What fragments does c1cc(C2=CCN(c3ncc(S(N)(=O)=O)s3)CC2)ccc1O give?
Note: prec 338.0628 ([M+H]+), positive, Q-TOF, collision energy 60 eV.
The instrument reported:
MAJOR, above 30% of base peak at m/z 111.001, 112.009, 113.017, 191.990.
MODERATE, 5-30% at m/z 83.990, 84.998, 86.006, 164.979.
Collision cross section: 183.2
